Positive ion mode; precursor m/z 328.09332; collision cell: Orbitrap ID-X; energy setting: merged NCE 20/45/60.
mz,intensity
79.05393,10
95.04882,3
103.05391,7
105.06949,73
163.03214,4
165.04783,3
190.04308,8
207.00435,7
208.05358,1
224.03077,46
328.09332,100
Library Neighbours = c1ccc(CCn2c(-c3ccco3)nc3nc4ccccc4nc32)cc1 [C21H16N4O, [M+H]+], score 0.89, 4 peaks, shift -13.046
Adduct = [M+H]+
Neutral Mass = 327.0864
Candidate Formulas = C10H18ClF4NO4 (0.0 ppm), C17H17N3S2 (-1.1 ppm), C16H13N3O5 (+1.6 ppm), C11H19ClF5NS (+4.1 ppm); 34 CHNOPSFCl formulas within 5 ppm
Formula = C17H17N3S2
Fragments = 224.03077 C9H10N3S2+, 207.00435 C9H7N2S2+, 190.04308 C9H8N3S+, 105.06949 C8H9+, 103.05391 C8H7+, 79.05393 C6H7+
Groups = thioether, benzene ring, thiophene, pyrimidine
Smiles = Nc1nc(SCCc2ccccc2)nc2sc3c(c12)CCC3
